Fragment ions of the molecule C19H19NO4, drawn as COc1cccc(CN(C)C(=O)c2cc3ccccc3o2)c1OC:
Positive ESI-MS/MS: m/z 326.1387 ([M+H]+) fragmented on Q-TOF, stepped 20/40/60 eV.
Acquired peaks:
m/z	интенсивность [%]	отнесение
136.0527	100	C8H8O2+
151.0762	69	C9H11O2+
135.0449	32	C8H7O2+
91.0548	24	C7H7+
145.0291	7	C9H5O2+
159.0453	5	C10H7O2+
295.0965	5	C18H15O4+
188.0714	4	C11H10NO2+
121.0655	3	C8H9O+
77.0388	3	C6H5+
131.0497	3	C9H7O+
123.0813	2	C8H11O+
CCS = 176.1
